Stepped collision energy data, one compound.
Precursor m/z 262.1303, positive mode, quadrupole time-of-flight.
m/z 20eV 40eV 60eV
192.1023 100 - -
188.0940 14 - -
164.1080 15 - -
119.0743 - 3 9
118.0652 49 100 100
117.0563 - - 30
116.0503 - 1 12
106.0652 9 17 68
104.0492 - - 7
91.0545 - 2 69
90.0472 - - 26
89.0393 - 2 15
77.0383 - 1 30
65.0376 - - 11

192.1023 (C11H14NO2+) rules the low-energy spectrum, and 118.0652 (C8H8N+) rules the high-energy one.
adduct	[M+H]+
fragments	192.1023 C11H14NO2+; 188.0940 C9H10N5+; 164.1080 C10H14NO+; 118.0652 C8H8N+; 117.0563 C8H7N+; 116.0503 C8H6N+; 106.0652 C7H8N+; 91.0545 C7H7+
formula	C12H15N5O2
smiles	CCOCC(=O)Nc1ccc(Cc2nnn[nH]2)cc1
